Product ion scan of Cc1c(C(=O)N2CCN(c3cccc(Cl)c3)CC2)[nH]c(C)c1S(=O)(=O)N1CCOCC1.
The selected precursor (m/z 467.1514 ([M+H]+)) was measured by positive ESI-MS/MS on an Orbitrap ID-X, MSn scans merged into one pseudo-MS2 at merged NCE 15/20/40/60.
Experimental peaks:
s (> 30 %): 118.0650 [C8H8N+],154.0416 [C8H9ClN+],197.0838 [C10H14ClN2+]
m (5–30 %): 44.0495 [C2H6N+],91.0541,111.0664,119.0728 [C8H9N+],236.0387,271.0746 [C11H15N2O4S+],305.9764
w (≤ 5 %): 75.0228 [C6H3+],82.0398,104.0494 [C7H6N+],195.0683 [C10H12ClN2+],200.0620,269.9998,271.0075,467.1498 [C21H28ClN4O4S+]
